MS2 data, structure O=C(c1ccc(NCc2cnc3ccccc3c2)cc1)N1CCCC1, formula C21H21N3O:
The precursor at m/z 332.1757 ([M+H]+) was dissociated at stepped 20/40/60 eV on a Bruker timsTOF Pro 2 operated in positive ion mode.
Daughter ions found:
m/z 261.103 | 100 C17H13N2O+; 142.066 | 80 C10H8N+; 115.055 | 18; 332.176 | 8 C21H22N3O+; 98.061 | 2 C5H8NO+
Collision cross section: 179.3
